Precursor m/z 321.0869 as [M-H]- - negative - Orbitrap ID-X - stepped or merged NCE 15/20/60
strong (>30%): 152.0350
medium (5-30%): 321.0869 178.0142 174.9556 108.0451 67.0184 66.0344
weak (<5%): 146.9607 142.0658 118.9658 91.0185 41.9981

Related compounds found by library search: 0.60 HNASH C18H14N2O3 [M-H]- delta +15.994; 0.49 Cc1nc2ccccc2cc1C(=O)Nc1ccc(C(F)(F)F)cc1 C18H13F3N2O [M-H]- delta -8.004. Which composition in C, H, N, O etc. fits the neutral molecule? C18H14N2O4. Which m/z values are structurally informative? 41.9981 = cyanate. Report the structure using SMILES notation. O=C(Nc1cc(O)cc(C(=O)O)c1)Nc1ccc2ccccc2c1. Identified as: FzM1.8.
